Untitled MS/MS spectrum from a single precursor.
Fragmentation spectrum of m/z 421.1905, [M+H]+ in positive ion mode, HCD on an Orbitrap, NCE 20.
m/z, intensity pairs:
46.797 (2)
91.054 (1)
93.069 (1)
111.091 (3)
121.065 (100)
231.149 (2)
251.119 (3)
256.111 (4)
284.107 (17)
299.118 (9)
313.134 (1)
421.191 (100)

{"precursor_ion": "C20H29N4O4S+", "fragments": "256.111 C11H18N3O2S+, 121.065 C8H9O+, 111.091 C6H11N2+", "formula": "C20H28N4O4S", "name": "N-[(2-METHOXYPHENYL)METHYL]-1-{[1-(PROPAN-2-YL)-1H-IMIDAZOL-4-YL]SULFONYL}PIPERIDINE-4-CARBOXAMIDE", "smiles": "COc1ccccc1CNC(=O)C1CCN(S(=O)(=O)c2cn(C(C)C)cn2)CC1"}
